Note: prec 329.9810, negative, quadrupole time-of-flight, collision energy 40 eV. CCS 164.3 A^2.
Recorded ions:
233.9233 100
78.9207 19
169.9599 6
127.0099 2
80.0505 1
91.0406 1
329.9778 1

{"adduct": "[M-H]-", "formula": "C12H14BrNO3S", "smiles": "O=S(=O)(NC1C=CC(CO)C1)c1ccc(Br)cc1"}
